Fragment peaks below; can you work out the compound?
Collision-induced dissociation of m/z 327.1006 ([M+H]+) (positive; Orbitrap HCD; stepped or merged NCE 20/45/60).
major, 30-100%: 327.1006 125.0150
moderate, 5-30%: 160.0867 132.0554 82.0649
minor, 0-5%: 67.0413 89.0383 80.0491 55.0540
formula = C17H15ClN4O
name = N-[(4-chlorophenyl)methyl]-2-cyclopropylimidazo[1,2-b]pyridazine-6-carboxamide
smiles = O=C(NCc1ccc(Cl)cc1)c1ccc2nc(C3CC3)cn2n1
